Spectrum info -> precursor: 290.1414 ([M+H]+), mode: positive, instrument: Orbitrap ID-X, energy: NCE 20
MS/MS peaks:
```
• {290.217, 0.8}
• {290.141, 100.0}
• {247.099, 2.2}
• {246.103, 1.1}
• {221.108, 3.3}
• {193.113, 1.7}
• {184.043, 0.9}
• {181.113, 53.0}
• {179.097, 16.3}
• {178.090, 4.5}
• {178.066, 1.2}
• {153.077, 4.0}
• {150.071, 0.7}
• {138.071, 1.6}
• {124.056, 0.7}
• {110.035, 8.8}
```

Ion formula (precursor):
C14H17FN5O+
What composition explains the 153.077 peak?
C6H9N4O+
What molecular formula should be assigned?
C14H16FN5O
Double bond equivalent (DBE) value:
9
Report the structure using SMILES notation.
O=C(Cn1cncn1)N1CCN(c2ccccc2F)CC1
